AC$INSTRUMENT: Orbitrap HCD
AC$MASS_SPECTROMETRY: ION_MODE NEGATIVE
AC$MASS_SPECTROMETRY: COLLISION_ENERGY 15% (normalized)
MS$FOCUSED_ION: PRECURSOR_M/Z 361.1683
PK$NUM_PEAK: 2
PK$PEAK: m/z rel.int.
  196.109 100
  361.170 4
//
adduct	[M-H]-
formula	C18H23FN4O3
precursor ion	C18H22FN4O3-
fragments	196.109 C9H14N3O2-
rdbe	9
smiles	CCc1ccc(NC(=O)N2CCC3(C2)NC(=O)N(C(C)C)C3=O)cc1F
